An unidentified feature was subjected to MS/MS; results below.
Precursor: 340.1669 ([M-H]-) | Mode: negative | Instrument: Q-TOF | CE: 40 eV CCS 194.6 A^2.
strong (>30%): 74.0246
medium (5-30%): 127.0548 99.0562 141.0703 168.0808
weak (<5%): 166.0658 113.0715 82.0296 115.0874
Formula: C19H23N3O3
Name: 2-(2-{4-[(naphthalen-1-yl)methyl]piperazin-1-yl}acetamido)acetic acid
Smiles: O=C(O)CNC(=O)CN1CCN(Cc2cccc3ccccc23)CC1
